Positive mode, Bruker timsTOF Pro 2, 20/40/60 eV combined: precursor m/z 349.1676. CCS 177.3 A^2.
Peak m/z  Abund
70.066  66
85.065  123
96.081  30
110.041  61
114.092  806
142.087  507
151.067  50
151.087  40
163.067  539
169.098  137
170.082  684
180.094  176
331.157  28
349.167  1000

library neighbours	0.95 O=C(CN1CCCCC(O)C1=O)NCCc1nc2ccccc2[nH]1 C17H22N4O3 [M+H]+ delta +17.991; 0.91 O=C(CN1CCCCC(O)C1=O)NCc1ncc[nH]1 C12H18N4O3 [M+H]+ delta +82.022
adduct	[M+H]+
formula	C17H21FN4O3
fragments	180.094 C9H11FN3+, 170.082 C8H12NO3+, 163.067 C9H8FN2+, 142.087 C7H12NO2+, 114.092 C6H12NO+
name	N-[2-(5-fluoro-1H-1,3-benzodiazol-2-yl)ethyl]-2-(3-hydroxy-2-oxoazepan-1-yl)acetamide
smiles	O=C(CN1CCCCC(O)C1=O)NCCc1nc2cc(F)ccc2[nH]1
